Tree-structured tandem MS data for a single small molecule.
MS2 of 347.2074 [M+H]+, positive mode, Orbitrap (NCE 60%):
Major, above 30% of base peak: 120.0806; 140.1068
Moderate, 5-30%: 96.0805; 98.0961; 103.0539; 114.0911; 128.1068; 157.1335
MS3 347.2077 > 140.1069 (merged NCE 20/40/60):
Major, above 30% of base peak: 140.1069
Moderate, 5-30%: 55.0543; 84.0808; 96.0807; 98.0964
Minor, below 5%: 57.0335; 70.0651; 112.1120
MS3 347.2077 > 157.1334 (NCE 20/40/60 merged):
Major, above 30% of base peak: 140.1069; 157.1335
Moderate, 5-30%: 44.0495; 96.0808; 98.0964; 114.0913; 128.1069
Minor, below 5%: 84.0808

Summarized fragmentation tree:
C18H27N4O3+ -(C10H13N3O2)-> C8H14NO+
C18H27N4O3+ -(C10H10N2O2)-> C8H17N2O+
Formula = C18H26N4O3
Smiles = NC(=O)NC(Cc1ccccc1)C(=O)NCC1CN2CCCC2CO1
